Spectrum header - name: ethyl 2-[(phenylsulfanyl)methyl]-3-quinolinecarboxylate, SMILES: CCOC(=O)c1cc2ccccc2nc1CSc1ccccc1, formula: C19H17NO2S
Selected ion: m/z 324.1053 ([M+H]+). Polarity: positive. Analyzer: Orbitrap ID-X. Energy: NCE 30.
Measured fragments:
(143.073, 89); (186.055, 100); (187.063, 11); (215.094, 74); (245.083, 24); (278.063, 97); (296.074, 31); (324.105, 80)
